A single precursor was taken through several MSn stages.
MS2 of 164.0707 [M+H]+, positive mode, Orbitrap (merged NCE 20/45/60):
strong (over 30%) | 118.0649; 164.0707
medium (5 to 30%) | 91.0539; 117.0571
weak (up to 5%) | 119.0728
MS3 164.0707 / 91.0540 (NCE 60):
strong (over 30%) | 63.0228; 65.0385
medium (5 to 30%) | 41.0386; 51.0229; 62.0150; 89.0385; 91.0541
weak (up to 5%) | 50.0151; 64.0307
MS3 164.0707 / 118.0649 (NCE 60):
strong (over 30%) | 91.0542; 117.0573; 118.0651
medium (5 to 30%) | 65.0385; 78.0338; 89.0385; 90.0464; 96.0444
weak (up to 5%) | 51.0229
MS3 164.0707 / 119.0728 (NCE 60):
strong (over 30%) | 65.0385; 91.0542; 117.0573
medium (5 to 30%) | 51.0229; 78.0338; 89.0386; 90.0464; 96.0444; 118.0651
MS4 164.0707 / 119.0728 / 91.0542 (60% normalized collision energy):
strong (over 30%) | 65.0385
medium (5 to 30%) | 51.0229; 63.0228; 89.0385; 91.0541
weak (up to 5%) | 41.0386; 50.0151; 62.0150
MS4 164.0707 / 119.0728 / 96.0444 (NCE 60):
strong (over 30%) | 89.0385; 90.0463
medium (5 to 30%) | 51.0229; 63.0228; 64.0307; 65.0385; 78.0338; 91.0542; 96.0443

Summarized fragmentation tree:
C9H10NO2+, minus C2H3NO2 gives C7H7+
C9H10NO2+, minus CH2O2 gives C8H8N+
C9H10NO2+, minus CHO2 gives C8H9N+, minus CH2N gives C7H7+
1. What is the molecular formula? C9H9NO2
2. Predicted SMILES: O=C(O)C1Cc2cccnc2C1
